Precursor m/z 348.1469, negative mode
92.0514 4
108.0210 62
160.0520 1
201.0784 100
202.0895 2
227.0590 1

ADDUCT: [M-H]-
FORMULA: C19H19N5O2
SMILES: NC(=O)Nc1cccc(C(=O)Nc2ccnn2CCc2ccccc2)c1
INSTRUMENT: Bruker timsTOF Pro 2
COLLISION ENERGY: 40 eV
CCS: 186.6
